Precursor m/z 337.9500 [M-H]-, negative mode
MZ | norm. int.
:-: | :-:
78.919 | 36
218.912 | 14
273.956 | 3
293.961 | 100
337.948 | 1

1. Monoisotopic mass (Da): 338.9576
2. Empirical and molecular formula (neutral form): C10H11BrFNO4S
3. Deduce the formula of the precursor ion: C10H10BrFNO4S-
4. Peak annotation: 293.961 C9H10BrFNO2S-, 218.912 C6H4BrO2S-, 78.919 Br-
5. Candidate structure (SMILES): c1cc(Br)cc(S(=O)(=O)NCCCF)c1C(=O)O
6. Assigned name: 4-bromo-2-[(3-fluoropropyl)sulfamoyl]benzoic acid
7. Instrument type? Bruker timsTOF Pro 2
8. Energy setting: stepped 20/40/60 eV
9. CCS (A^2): 234.2
